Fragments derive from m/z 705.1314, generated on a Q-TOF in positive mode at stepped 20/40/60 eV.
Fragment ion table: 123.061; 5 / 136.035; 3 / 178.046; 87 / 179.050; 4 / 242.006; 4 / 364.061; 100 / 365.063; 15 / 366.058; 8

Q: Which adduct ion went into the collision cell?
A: [2M+Na]+
Q: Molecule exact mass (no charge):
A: 341.0709
Q: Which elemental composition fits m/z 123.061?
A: C8H8F+
Q: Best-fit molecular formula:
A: C13H15F4NO3S
Q: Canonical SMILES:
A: CC(c1ccc(F)cc1)S(=O)(=O)CC(=O)N(C)CC(F)(F)F
